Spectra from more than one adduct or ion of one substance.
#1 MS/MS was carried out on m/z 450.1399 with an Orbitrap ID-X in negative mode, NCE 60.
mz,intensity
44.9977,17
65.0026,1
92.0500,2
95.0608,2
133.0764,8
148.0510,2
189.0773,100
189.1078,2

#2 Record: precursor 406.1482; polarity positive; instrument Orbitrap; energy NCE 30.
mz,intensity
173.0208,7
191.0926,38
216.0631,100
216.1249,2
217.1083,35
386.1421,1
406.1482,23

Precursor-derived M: 405.1417 from 450.1399 as [M+HCOO]-; 405.1409 from 406.1482 as [M+H]+.
- Composition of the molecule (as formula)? C19H18F3N5O2
- What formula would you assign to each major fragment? from the [M+H]+ precursor, 217.1083 C11H13N4O+, 216.0631 C10H9F3NO+, 191.0926 C9H11N4O+, 173.0208 C8H4F3O+
- Predicted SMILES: c1(-n2nc(C)cc2C)ccc(=O)n(CCNC(=O)c2cccc(C(F)(F)F)c2)n1
